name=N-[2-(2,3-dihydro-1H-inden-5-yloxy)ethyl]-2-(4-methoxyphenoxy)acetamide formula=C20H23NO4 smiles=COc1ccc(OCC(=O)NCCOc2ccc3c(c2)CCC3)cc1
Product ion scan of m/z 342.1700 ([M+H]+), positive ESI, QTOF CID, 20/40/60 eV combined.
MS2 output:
strong (>30%): 137.060 208.098
medium (5-30%): 85.052 109.065 123.045
weak (<5%): 77.039 95.050 107.049 147.068 162.092 342.170
